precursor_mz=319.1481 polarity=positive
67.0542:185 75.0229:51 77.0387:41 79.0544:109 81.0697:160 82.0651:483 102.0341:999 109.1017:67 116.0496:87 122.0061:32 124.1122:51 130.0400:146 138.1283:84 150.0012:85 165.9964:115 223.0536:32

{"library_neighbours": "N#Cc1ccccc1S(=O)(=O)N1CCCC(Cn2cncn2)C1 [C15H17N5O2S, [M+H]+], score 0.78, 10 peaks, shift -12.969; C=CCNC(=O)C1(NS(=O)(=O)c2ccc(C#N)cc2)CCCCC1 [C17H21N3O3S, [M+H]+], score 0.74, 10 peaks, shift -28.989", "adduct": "[M+H]+", "candidate_formulas": "C17H19F5 (+0.4 ppm), C17H22N2O2S (+2.0 ppm), C12H23ClN6S (+4.7 ppm), C9H21ClF2N6O2 (+8.1 ppm); 45 CHNOPSFCl formulas within 10 ppm", "formula": "C17H22N2O2S", "smiles": "N#Cc1ccc(S(=O)(=O)CCN2CCC3CCCCC32)cc1", "name": "4-[2-(octahydro-1H-indol-1-yl)ethanesulfonyl]benzonitrile", "instrument": "Bruker timsTOF Pro 2", "collision_energy": "60 eV", "ccs": "176.7"}
